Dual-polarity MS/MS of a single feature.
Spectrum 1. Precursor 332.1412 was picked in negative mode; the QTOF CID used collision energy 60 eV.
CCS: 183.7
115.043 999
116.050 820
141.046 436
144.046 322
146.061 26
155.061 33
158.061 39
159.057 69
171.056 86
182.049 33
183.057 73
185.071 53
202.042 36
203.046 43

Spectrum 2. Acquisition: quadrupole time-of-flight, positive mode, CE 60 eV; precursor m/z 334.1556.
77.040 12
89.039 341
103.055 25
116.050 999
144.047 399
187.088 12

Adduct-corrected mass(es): 333.1485 from 332.1412 as [M-H]-, 333.1483 from 334.1556 as [M+H]+.
1. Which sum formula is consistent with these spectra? C20H19N3O2
2. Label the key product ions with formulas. from the [M+H]+ precursor, 144.047 C9H6NO+; 116.050 C8H6N+; 89.039 C7H5+
3. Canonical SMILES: Cc1ccccc1C1C(=O)NCCN1C(=O)c1cccc(CC#N)c1
4. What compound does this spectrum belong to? 2-{3-[2-(2-methylphenyl)-3-oxopiperazine-1-carbonyl]phenyl}acetonitrile
